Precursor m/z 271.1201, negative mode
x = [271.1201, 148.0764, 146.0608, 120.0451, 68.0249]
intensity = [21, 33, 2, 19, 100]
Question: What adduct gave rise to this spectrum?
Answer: [M-H]-
Question: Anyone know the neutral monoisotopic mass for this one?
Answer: 272.1273
Question: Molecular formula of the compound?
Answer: C14H16N4O2
Question: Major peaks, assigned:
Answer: 148.0764 C9H10NO-; 120.0451 C7H6NO-; 68.0249 C2H2N3-
Question: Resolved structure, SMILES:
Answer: CC(C(=O)N1CCCc2cccc(O)c21)n1cncn1
Question: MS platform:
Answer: Orbitrap ID-X
Question: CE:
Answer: stepped or merged NCE 15/20/60
